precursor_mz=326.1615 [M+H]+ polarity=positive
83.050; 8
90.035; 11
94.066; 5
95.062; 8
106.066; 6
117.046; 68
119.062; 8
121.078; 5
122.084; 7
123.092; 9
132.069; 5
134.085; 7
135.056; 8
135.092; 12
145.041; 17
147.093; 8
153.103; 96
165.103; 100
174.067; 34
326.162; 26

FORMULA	C17H19N5O2
SMILES	Cc1nc(C(=O)NCC2CCOC2c2ccnn2C)ccc1C#N
INSTRUMENT	Bruker timsTOF Pro 2
COLLISION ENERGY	stepped 20/40/60 eV
CCS	183.3
